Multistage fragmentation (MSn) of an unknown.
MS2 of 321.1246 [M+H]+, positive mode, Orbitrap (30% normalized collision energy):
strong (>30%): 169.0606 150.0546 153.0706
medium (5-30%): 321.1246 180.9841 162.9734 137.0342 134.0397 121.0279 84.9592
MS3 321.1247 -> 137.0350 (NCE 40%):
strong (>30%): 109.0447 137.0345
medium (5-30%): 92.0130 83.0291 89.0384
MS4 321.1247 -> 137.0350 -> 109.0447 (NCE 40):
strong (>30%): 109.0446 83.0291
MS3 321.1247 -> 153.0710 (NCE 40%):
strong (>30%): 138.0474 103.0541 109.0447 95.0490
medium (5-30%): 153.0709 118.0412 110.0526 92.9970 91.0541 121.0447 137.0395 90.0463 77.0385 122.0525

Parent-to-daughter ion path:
C16H18FN2O4+ -(C10H13FO2)-> C6H5N2O2+
C16H18FN2O4+ -(C7H8N2O3)-> C9H10FO+
Formula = C16H17FN2O4
Smiles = c1[nH]c(=O)cc(OC)c1C(=O)NC(C)c1ccc(OC)c(F)c1
